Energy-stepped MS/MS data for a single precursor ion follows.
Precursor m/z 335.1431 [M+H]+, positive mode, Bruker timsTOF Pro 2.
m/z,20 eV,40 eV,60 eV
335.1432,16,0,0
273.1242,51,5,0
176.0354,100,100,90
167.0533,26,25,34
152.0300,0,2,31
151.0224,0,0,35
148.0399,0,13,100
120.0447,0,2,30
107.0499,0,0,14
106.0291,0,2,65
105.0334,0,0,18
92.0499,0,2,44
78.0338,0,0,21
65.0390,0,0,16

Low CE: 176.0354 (C9H6NO3+) most intense. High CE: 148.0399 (C8H6NO2+) most intense.
Main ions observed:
273.1242 C15H17N2O3+; 176.0354 C9H6NO3+; 167.0533 C9H11OS+; 152.0300 C8H8OS+; 151.0224 C8H7OS+; 148.0399 C8H6NO2+; 120.0447 C7H6NO+; 107.0499 C7H7O+
Which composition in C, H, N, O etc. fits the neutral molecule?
C17H22N2O3S
What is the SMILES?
C1CCCN(C(=O)c2ccc3c(c2)OCC(=O)N3)CC1SCC
